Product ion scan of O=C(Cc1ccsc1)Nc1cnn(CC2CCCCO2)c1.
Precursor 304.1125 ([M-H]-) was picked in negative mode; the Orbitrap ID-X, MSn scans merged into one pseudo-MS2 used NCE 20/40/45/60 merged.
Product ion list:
304.1123, 100 "C15H18N3O2S-"; 108.0203, 42 "C4H2N3O-"; 122.9905, 10 "C6H3OS-"; 206.0281, 6
